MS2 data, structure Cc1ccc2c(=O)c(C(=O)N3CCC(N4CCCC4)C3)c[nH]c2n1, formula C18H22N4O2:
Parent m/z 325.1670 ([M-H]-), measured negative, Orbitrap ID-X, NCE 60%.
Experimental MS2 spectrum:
S (over 30%): 158.0479	159.0556	254.0928	325.1665
M (5 to 30%): 41.9980	105.0451	130.0531	172.0634	174.0429	186.0427	202.0615	214.0615	216.0765	228.0773	297.1347
W (up to 5%): 184.0193	184.0503
